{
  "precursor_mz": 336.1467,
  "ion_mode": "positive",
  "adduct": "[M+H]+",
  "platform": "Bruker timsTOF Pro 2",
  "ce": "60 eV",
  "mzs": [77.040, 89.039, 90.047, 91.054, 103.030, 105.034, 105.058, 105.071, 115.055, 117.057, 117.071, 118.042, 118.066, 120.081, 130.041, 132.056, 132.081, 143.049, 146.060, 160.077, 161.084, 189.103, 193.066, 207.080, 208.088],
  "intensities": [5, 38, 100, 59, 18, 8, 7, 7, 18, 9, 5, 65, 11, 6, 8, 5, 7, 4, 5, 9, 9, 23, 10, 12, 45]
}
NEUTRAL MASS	335.1382
PRECURSOR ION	C18H18N5O2+
FRAGMENTS	208.088 C13H10N3+; 118.042 C6H4N3+; 91.054 C7H7+; 90.047 C7H6+; 89.039 C7H5+
DIAGNOSTIC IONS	105.034 = benzoyl; 91.054 = benzyl/tropylium
FORMULA	C18H17N5O2
RDBE	13
GROUPS	amide, lactam, aniline nitrogen, nitrile, benzene ring, pyridine, piperazine
SMILES	N#Cc1cccnc1NCc1ccc(C(=O)N2CCNC(=O)C2)cc1
NAME	2-({[4-(3-oxopiperazine-1-carbonyl)phenyl]methyl}amino)pyridine-3-carbonitrile
